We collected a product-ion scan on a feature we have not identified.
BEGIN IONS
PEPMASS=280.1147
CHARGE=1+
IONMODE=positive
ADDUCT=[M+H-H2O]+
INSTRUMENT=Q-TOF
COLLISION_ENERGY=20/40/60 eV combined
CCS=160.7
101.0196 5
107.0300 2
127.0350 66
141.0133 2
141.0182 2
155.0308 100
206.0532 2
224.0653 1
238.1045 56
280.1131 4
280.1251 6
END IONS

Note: [M+H-H2O]+ assumed; M = 280.1147 + 17.0033 = 297.1180 Da.
Formula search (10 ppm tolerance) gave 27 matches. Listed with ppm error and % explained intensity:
C15H17F2NO3 +1.1 ppm, 98%
C8H17F2N7OS -1.2 ppm, 99%
C9H18F2N5O2P +4.6 ppm, 99%
C8H14F3N7O2 +6.3 ppm, 99%
C15H17F2NO3 and C8H14F3N7O2 tie on the fragments. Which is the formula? C15H17F2NO3 (+1.1 ppm, RDBE 7).
Explaining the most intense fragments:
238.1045 C13H14F2NO+, loss of C2H2O
155.0308 C8H5F2O+, loss of C7H11NO
127.0350 C7H5F2+, loss of C8H11NO2
Each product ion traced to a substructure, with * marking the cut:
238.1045 *C1CCCCN1C(=O)c1ccc(C(F)F)cc1
155.0308 *C(=O)c1ccc(C(F)F)cc1
127.0350 *c1ccc(C(F)F)cc1
Verdict: C(C(=O)O)C1CCCCN1C(=O)c1ccc(C(F)F)cc1 (formula C15H17F2NO3).
